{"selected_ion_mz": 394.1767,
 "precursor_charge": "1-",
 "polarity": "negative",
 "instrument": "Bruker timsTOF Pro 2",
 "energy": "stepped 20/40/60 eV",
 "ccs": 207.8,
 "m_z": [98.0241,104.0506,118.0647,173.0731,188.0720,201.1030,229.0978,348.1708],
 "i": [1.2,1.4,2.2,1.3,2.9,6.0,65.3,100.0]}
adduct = [M+HCOO]-
formula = C21H23N3O2
smiles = O=C(NCC1(c2ccccn2)CC1)C1CC(=O)N(Cc2ccccc2)C1
